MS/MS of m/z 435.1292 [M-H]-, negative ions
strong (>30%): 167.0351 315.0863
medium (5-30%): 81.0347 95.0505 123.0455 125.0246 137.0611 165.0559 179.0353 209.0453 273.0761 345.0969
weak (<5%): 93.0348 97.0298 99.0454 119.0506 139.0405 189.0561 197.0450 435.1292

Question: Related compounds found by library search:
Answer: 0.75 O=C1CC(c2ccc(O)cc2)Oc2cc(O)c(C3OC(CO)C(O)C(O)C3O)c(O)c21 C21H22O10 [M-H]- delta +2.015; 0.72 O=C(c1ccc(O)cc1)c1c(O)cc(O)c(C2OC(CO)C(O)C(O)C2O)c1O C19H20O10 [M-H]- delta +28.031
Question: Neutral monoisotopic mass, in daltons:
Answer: 436.1369
Question: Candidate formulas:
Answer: C21H24O10 (-1.1 ppm), C16H33ClO7S2 (+2.0 ppm), C16H24ClF2N6O2P (+2.3 ppm), C15H33O8PS2 (+2.4 ppm); 127 CHNOPSFCl formulas within 5 ppm
Question: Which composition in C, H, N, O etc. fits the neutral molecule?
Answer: C21H24O10
Question: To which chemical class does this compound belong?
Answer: Linear 1,3-diarylpropanoids
Question: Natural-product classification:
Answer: Shikimates and Phenylpropanoids / Flavonoids / Chalcones
Question: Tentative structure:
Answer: O=C(CCc1ccc(O)cc1)c1c(O)cc(O)c(C2OC(CO)C(O)C(O)C2O)c1O
Question: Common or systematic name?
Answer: Nothofagin
Question: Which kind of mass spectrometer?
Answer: Orbitrap ID-X
Question: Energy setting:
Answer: NCE 20/30/60 merged
